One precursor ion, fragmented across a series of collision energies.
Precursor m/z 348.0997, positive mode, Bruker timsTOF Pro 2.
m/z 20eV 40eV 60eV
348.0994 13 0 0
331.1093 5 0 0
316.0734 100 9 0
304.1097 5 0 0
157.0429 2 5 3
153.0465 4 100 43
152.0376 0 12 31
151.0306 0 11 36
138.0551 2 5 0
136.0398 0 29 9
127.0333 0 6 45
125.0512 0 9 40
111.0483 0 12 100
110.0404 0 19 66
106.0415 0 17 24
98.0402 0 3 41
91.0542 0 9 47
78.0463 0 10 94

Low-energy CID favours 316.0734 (C15H11FN3O4+), whereas high-energy CID favours 111.0483 (C6H6FN+).
{"adduct": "[M+H]+", "fragments": "316.0734 C15H11FN3O4+; 153.0465 C7H6FN2O+; 152.0376 C7H5FN2O+; 151.0306 C7H4FN2O+; 136.0398 C7H6NO2+; 125.0512 C6H6FN2+; 111.0483 C6H6FN+; 110.0404 C6H5FN+", "formula": "C16H14FN3O5", "smiles": "COC(=O)Nc1cc(NC(=O)Cc2ccc([N+](=O)[O-])cc2)ccc1F"}
